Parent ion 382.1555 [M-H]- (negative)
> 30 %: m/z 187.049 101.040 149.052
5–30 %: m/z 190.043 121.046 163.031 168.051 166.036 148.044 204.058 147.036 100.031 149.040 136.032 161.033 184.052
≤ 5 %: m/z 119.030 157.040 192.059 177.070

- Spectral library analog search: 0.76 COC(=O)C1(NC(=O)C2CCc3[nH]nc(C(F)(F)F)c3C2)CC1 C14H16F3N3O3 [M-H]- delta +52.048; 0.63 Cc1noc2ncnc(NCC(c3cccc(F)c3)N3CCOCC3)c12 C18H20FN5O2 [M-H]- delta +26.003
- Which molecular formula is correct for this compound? C19H21F4N3O
- Composition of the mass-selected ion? C19H20F4N3O-
- Structure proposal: CC(C)(CNC(=O)C1CCc2[nH]nc(C(F)(F)F)c2C1)c1cccc(F)c1
- MS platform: Bruker timsTOF Pro 2
- CE: 60 eV
- Collision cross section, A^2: 179.4
